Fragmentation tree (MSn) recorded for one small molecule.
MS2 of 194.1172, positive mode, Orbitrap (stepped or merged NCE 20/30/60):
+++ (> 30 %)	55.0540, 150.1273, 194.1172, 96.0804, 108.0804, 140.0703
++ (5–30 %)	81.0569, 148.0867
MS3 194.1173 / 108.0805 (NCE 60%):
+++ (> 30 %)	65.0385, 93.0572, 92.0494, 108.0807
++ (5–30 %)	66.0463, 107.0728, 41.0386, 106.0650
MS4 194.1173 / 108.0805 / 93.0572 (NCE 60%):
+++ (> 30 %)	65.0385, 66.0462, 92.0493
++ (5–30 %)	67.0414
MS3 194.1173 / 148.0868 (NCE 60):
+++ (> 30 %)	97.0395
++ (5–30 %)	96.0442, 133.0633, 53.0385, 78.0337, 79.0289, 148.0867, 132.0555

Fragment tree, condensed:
C11H16NO2+, minus C4H6O2 gives C7H10N+, minus CH3 gives C6H7N+
Q: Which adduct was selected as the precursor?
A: [M+H]+
Q: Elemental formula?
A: C11H15NO2
Q: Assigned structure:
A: Cc1cc(C(=O)O)c(C)n1CC1CC1
